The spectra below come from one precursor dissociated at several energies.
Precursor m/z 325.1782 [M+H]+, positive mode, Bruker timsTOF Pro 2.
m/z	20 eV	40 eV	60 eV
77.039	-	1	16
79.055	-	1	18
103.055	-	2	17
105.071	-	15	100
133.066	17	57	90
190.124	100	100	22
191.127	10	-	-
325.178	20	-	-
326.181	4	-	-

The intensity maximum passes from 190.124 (C12H16NO+) at low energy to 105.071 (C8H9+) at high energy.
{"formula": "C17H20N6O", "smiles": "Cc1ccc(C(=O)N(C)CCn2cnc3c(N)ncnc32)cc1C"}
